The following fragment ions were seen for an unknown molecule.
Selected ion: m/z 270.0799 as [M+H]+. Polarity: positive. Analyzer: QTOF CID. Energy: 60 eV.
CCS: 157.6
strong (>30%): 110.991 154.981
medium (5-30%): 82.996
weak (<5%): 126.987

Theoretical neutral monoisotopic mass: 269.0722
Formula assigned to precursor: C12H16NO4S+
Formula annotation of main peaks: 154.981 C6H3O3S+; 110.991 C5H3OS+; 82.996 C4H3S+
Identify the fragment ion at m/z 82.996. C4H3S+
To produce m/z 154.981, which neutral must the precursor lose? C6H13NO
Assigned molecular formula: C12H15NO4S
Compute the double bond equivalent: 6
Predicted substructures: carboxylic acid; amide; thiophene
Identify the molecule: 5-{methyl[(oxolan-3-yl)methyl]carbamoyl}thiophene-2-carboxylic acid
Best-matching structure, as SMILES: CN(CC1CCOC1)C(=O)c1ccc(C(=O)O)s1
